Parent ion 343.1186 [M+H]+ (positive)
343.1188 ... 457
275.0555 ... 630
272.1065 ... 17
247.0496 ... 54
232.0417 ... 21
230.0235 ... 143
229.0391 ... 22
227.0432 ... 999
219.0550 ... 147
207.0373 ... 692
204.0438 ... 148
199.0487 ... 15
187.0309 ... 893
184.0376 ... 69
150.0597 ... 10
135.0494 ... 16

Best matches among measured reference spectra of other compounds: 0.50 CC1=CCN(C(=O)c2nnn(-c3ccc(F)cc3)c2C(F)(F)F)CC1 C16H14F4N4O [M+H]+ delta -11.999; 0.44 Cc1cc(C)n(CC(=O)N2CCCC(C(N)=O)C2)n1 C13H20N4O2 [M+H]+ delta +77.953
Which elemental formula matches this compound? C15H14F4N4O
List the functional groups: amide, benzene ring, trifluoromethyl, aryl fluoride
Proposed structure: O=C(NC1CCCC1)c1nnn(-c2ccccc2F)c1C(F)(F)F
Compound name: N-cyclopentyl-1-(2-fluorophenyl)-5-(trifluoromethyl)-1H-1,2,3-triazole-4-carboxamide
MS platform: Bruker timsTOF Pro 2
CE: 20 eV
CCS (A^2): 169.8
